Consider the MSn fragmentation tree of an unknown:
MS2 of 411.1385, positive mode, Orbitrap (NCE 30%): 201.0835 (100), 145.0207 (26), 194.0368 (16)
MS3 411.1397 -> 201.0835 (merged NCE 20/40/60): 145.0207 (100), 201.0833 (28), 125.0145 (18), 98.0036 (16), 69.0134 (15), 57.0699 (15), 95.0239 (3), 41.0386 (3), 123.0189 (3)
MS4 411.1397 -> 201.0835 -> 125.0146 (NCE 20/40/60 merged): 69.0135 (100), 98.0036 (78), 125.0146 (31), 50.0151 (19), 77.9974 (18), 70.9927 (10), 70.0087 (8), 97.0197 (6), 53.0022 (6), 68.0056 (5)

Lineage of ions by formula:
C19H22ClF2N4O2+ -(C10H11ClN2O)-> C9H11F2N2O+ -(C4H9F)-> C5H2FN2O+
{"adduct": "[M+H]+", "formula": "C19H21ClF2N4O2", "smiles": "c1(C(=O)NC2CCN(c3ccc(Cl)cc3)C2=O)cnn(CC(C)C)c1C(F)F"}
